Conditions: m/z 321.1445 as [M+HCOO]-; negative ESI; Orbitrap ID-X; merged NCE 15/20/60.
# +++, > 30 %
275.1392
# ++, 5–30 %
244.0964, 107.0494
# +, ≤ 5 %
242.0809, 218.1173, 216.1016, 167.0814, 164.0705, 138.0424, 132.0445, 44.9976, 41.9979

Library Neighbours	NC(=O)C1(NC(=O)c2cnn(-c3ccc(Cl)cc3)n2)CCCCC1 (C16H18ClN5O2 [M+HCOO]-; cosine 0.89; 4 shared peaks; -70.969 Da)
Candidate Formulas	C10H20F4N2O2 (+0.7 ppm), C8H17FN8O2 (+1.6 ppm), C15H23ClF2 (+2.4 ppm), C13H22F2N2S (-3.2 ppm), C15H20N2O3 (-4.0 ppm); 8 CHNOPSFCl formulas within 5 ppm
Formula	C15H20N2O3
Precursor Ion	C16H21N2O5-
Diagnostic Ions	41.9979 = cyanate
Smiles	c1(C)ccc(C(=O)N2CCCCC2C(=O)NC)cc1O
